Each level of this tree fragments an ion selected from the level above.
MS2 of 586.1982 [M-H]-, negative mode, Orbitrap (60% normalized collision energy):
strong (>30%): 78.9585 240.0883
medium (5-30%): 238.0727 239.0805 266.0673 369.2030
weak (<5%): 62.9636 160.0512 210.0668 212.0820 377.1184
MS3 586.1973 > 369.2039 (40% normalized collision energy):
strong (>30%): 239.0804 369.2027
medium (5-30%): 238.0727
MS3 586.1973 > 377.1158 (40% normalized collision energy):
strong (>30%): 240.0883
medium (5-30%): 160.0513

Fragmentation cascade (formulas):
C26H30FN7O6P- -(C7H5FNO4P)-> C19H25N6O2-
Question: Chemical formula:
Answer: C26H31FN7O6P
Question: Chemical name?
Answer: Barasertib
Question: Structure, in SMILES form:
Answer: CCN(CCCOc1ccc2c(Nc3cc(CC(=O)Nc4cccc(F)c4)[nH]n3)ncnc2c1)CCOP(=O)(O)O
